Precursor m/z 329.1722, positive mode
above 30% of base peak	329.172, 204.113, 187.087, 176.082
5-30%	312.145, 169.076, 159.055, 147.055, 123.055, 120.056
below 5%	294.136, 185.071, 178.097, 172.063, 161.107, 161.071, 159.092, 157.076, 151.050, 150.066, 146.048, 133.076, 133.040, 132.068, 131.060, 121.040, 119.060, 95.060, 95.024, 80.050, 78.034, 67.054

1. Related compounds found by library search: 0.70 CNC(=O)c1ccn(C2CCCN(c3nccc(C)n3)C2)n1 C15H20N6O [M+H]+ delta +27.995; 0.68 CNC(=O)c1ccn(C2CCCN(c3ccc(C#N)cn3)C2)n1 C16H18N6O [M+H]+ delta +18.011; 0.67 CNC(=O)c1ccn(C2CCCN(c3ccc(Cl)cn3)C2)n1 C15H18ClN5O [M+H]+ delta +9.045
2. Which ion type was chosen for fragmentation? [M+H]+
3. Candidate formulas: C8H22ClFN10O (-0.4 ppm), C16H20N6O2 (+0.5 ppm), C14H29ClO6 (-1.0 ppm), C15H30ClFO2S (+3.1 ppm), C11H20F4N6O (+4.4 ppm); 21 CHNOPSFCl formulas within 5 ppm
4. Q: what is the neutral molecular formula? C16H20N6O2
5. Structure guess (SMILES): CNC(=O)c1ccn(C2CCCN(c3ccncc3C(N)=O)C2)n1
6. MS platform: Orbitrap ID-X
7. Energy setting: NCE 20/45/60 merged
